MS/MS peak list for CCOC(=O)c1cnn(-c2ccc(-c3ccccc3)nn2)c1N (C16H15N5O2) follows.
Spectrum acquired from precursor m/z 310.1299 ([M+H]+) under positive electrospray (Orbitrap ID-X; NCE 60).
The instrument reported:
strong (>30%): 95.0490 115.0541 155.0603 236.0930 264.0881
medium (5-30%): 105.0446 133.0508 171.0790 182.0714 197.0822 198.0660 209.0823
